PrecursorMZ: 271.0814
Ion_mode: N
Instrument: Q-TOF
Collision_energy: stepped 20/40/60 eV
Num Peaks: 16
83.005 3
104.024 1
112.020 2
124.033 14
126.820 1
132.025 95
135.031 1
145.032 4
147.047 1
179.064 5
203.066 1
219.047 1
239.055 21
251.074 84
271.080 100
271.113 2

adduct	[M-H]-
formula	C11H11F3N4O
name	5-(difluoromethyl)-N-[(5-fluoro-2-methoxyphenyl)methyl]-4H-1,2,4-triazol-3-amine
smiles	COc1ccc(F)cc1CNc1nnc(C(F)F)[nH]1
